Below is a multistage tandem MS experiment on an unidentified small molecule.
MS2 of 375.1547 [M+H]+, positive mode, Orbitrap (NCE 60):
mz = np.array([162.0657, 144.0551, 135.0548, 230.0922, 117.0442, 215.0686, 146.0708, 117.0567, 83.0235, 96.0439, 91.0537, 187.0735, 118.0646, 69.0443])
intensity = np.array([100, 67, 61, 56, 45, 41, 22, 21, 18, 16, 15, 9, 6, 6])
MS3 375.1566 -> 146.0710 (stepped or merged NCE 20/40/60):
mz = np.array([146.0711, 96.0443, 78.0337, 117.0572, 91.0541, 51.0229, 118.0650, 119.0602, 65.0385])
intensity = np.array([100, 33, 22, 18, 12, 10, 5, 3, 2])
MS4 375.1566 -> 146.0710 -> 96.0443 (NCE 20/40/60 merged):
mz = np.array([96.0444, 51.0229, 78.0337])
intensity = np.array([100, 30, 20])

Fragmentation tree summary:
C20H19N6O2+ -(C12H11N3O2)-> C8H8N3+
Question: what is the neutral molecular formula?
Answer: C20H18N6O2
Question: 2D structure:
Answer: COc1cccc(-c2cc(NC(=O)c3cccc(-n4cccn4)n3)n(C)n2)c1
